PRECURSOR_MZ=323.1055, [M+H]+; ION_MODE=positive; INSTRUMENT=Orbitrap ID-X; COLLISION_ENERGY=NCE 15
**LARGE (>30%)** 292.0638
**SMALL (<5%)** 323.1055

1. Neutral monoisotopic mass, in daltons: 322.0987
2. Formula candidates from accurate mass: C12H22ClF3O2S (+0.3 ppm), C15H18N2O4S (-1.6 ppm), C15H21ClF2OS (+3.9 ppm), C7H17ClF2N6O4 (+4.5 ppm), C19H10N6 (+4.7 ppm); 36 CHNOPSFCl formulas within 5 ppm
3. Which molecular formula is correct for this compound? C15H18N2O4S
4. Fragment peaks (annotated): 292.0638 C14H14NO4S+
5. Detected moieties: amide, thiophene
6. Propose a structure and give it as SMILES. CNC(=O)c1c(NC(=O)C2=COCCO2)sc2c1CCCC2
